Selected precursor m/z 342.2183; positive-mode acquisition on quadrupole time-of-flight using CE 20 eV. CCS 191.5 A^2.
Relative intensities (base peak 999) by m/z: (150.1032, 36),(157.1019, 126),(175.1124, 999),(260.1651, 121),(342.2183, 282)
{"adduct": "[M+H]+", "formula": "C20H27N3O2", "smiles": "CCC(C)(C)c1ccccc1C(=O)NC1CCOC1c1cnn(C)c1"}
